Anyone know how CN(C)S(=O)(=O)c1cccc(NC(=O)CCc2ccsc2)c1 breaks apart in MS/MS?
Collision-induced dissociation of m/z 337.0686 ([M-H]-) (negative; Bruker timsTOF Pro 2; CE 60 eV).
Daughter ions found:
{90.035 0.852 C6H4N-; 91.043 1.000 C6H5N-; 96.004 0.313 C5H4S-; 109.012 0.161 C6H5S-; 111.027 0.125 C6H7S-; 118.029 0.304 C7H4NO-; 228.049 0.139 C13H10NOS-; 229.057 0.219 C13H11NOS-}
